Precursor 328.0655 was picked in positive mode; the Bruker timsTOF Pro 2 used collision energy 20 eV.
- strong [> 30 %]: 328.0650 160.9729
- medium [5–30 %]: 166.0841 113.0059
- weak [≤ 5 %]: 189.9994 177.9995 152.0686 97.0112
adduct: [M+H]+
formula: C12H16F3NO2S2
smiles: Cc1csc(S(=O)(=O)N2CC(C(F)(F)F)CCC2C)c1
